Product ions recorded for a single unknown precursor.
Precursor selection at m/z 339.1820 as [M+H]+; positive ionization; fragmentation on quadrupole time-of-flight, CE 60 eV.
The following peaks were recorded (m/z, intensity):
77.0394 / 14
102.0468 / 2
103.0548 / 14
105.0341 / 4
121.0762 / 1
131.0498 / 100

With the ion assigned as [M+H]+, the free molecule has mass 339.1820 - 1.0073 = 338.1747.
Note: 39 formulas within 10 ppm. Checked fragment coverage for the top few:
C12H22N10S -0.7 ppm, 100%
C19H22N4O2 +1.3 ppm, 100%
C16H23FN4O3 -2.1 ppm, 100%
C14H23ClN8 +3.9 ppm, 100%
Both C19H22N4O2 and C12H22N10S account for the product ions equally. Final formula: C19H22N4O2 (+1.3 ppm, RDBE 11).
Annotated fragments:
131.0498 C9H7O+, loss of C10H16N4O
103.0548 C8H7+, loss of C11H16N4O2
77.0394 C6H5+, loss of C13H18N4O2; phenyl
Record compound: (4S,5R)-4-({[(1-benzofuran-2-yl)methyl]amino}methyl)-1-methyl-5-(1-methyl-1H-pyrazol-4-yl)pyrrolidin-2-one [C19H22N4O2] CN1C(=O)CC(CNCc2cc3ccccc3o2)C1c1cnn(C)c1
